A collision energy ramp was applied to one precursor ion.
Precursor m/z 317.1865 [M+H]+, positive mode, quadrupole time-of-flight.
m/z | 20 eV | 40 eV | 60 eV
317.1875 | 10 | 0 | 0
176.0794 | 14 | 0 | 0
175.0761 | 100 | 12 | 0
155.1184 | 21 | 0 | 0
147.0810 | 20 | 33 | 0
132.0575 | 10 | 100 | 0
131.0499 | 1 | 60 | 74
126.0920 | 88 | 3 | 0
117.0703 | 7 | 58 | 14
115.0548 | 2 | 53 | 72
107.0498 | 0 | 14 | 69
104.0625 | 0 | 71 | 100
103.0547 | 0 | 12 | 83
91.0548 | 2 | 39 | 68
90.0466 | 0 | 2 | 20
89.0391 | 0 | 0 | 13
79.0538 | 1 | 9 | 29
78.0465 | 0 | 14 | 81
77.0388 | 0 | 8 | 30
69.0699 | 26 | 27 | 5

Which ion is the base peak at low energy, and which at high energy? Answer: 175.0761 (C11H11O2+) and 104.0625 (C8H8+), respectively.
Formula	C18H24N2O3
Smiles	C#CCOc1cc(CNC(=O)N(C)CC2CCC2)ccc1OC
Name	3-(cyclobutylmethyl)-1-{[4-methoxy-3-(prop-2-yn-1-yloxy)phenyl]methyl}-3-methylurea
